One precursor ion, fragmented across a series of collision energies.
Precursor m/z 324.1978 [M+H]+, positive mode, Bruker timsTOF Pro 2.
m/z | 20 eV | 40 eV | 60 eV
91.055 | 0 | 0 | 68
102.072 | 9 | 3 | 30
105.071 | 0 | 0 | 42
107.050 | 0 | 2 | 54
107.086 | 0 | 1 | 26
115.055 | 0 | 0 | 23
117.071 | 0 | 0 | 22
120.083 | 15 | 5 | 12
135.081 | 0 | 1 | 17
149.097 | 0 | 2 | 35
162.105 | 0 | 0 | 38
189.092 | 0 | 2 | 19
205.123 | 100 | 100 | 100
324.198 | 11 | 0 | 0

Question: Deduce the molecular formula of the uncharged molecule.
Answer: C18H26FNO3
Question: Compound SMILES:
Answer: CC(C)c1cc(C(=O)N2CC(F)CC2CO)c(O)c(C(C)C)c1
